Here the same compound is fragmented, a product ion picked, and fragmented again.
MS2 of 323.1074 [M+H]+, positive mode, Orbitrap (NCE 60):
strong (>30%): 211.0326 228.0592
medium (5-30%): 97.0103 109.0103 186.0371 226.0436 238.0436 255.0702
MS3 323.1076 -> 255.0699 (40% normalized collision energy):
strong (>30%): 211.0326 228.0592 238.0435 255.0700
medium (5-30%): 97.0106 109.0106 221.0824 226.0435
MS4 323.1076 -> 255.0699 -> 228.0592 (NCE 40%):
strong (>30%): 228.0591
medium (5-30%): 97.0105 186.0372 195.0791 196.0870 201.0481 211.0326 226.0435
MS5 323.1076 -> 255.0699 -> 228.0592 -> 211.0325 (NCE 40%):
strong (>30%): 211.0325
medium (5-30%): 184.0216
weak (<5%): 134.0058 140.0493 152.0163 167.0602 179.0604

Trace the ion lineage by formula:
C16H15N6S+ -(C3H4N2)-> C13H11N4S+ -(CHN)-> C12H10N3S+ -(H3N)-> C12H7N2S+
{"formula": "C16H14N6S", "smiles": "c1cnc2ncnc(NCC(c3ccsc3)n3cccn3)c2c1"}
